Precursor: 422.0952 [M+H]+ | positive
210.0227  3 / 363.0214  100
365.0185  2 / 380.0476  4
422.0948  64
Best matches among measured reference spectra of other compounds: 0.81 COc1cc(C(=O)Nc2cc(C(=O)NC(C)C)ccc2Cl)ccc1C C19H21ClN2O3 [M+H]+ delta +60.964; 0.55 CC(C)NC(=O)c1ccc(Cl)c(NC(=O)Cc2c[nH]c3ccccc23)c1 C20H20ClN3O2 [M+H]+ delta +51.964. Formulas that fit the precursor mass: C10H19ClF6N5O2P (+2.4 ppm), C14H26ClFNO6PS (-2.8 ppm), C19H20ClN3O4S (+3.8 ppm); 237 CHNOPSFCl formulas within 10 ppm. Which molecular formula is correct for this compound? C19H20ClN3O4S. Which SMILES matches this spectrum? CC(C)NC(=O)c1ccc(Cl)c(NS(=O)(=O)c2ccc3c(c2)CCC(=O)N3)c1. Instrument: Bruker timsTOF Pro 2. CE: 20 eV. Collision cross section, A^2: 206.6.
